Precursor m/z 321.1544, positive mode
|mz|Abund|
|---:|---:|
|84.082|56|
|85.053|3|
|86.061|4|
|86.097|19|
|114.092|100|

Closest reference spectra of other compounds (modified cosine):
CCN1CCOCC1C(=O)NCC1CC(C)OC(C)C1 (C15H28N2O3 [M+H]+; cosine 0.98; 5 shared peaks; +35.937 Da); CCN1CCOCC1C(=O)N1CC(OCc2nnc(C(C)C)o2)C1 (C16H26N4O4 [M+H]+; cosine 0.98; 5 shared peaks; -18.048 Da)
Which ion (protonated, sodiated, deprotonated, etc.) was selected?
[M+H]+
What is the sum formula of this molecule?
C13H19F3N4O2
Determine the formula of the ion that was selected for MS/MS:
C13H20F3N4O2+
Fragment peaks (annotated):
114.092 C6H12NO+; 86.097 C5H12N+; 86.061 C4H8NO+; 84.082 C5H10N+
SMILES:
N1(CC)CCOCC1CC(=O)Nc1ccn(CC(F)(F)F)n1
MS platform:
Bruker timsTOF Pro 2
CE:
60 eV
